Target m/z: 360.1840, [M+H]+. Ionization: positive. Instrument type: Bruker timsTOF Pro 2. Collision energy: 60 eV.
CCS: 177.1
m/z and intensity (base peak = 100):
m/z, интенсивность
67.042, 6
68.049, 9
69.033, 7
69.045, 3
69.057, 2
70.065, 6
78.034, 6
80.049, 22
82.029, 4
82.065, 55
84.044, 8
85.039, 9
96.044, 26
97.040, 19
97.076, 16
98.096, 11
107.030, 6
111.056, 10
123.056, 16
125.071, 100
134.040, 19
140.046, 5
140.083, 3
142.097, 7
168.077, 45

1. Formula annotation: C18H22FN5O2
2. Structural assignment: CC(C)N1C(=O)NC2CN(C(=O)NCc3ccc(C#N)c(F)c3)CCC21
